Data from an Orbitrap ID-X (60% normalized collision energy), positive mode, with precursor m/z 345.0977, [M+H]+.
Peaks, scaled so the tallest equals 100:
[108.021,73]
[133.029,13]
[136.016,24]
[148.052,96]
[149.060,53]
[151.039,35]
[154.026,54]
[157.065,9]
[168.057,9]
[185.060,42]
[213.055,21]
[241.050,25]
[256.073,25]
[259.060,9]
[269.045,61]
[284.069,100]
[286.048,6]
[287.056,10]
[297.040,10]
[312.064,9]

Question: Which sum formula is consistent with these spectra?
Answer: C18H16O7
Question: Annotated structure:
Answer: COc1ccc(-c2cc(=O)c3c(O)c(OC)c(OC)cc3o2)cc1O
Question: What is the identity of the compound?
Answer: Eupatorin
